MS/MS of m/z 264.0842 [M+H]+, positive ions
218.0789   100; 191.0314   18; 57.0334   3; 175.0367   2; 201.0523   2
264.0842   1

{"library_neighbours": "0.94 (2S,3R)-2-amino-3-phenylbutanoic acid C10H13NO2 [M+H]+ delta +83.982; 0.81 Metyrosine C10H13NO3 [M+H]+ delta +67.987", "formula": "C11H12F3NO3", "precursor_ion": "C11H13F3NO3+", "neutral_losses": "CH2O2 (formic acid (or H2O + CO)) to 218.0789", "rdbe": "5", "smiles": "CC(N)(Cc1ccc(OC(F)(F)F)cc1)C(=O)O", "instrument": "Orbitrap ID-X", "collision_energy": "NCE 30"}
